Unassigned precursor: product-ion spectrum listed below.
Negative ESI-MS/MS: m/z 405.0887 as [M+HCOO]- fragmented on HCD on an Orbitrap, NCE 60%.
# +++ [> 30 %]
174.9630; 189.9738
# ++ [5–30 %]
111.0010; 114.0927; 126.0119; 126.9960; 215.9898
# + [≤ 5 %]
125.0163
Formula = C15H21ClN2O4S
Smiles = c1cc(S(=O)(=O)NC(C)C(=O)NCC2(O)CCCC2)ccc1Cl
